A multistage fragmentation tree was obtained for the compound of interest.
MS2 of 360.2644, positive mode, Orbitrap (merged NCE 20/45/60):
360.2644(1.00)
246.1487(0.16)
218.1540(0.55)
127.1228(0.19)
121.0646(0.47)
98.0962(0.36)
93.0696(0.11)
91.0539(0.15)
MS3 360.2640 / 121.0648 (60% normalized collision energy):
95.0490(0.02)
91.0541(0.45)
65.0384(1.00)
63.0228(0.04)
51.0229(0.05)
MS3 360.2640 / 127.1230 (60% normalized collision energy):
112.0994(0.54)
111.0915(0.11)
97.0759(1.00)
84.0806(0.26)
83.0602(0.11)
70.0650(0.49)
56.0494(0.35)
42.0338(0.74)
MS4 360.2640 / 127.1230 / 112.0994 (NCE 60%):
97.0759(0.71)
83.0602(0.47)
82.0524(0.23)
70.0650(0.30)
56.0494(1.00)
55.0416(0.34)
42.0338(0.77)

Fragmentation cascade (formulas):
C21H34N3O2+, minus C13H25N3O gives C8H9O+
C21H34N3O2+, minus C14H19NO2 gives C7H15N2+, minus CH3 gives C6H12N2+
Adduct: [M+H]+
Formula: C21H33N3O2
Smiles: Cc1ccccc1OCC(=O)N1CCC(CN2CCN(C)CC2C)CC1
